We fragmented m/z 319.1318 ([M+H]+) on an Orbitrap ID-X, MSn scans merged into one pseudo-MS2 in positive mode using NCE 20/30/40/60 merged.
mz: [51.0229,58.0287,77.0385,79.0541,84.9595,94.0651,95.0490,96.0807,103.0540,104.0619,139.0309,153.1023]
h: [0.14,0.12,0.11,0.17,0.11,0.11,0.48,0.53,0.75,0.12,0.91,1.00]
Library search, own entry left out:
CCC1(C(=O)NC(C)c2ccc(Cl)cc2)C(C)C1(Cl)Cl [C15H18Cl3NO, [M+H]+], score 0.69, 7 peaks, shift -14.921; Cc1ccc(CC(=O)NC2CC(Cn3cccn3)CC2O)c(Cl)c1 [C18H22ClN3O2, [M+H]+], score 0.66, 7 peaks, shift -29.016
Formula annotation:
C16H19ClN4O
Substructure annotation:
amide; benzene ring; aryl chloride
Elucidated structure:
CC(c1ccc(Cl)cc1)N(C)C(=O)C1CCc2n[nH]nc2C1
